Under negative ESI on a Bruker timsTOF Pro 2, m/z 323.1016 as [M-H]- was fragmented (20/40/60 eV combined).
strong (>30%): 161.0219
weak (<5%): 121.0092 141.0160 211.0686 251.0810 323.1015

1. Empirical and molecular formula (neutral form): C16H15F3N2O2
2. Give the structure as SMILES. CC(Oc1ccccc1C(F)(F)F)C(=O)NCc1cccnc1
